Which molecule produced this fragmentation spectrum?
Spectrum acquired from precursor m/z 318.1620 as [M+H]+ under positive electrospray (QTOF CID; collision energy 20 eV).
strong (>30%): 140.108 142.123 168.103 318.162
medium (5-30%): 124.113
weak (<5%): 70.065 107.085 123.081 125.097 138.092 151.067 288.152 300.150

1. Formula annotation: C17H20FN3O2
2. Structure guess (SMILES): N#Cc1ccc(F)c(CNC(=O)N2CCCC2C2CCCO2)c1
